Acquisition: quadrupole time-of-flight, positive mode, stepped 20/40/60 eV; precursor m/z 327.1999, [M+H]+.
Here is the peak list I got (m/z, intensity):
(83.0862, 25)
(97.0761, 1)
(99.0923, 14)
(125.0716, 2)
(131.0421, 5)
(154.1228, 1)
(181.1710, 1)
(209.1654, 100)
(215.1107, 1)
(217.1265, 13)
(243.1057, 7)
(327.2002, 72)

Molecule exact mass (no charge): 326.1918
Elemental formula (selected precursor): C16H25F2N4O+
Key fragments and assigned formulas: 243.1057 C10H13F2N4O+; 217.1265 C9H15F2N4+; 209.1654 C12H21N2O+; 99.0923 C5H11N2+; 83.0862 C6H11+
Peak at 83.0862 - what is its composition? C6H11+
Lost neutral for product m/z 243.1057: C6H12
Which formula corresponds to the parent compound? C16H24F2N4O
Number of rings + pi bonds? 6
Structural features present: amide, tertiary amine, piperazine, imidazole
Give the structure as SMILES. CC(C)(C(=O)N1CCN(Cc2nccn2C(F)F)CC1)C1CC1
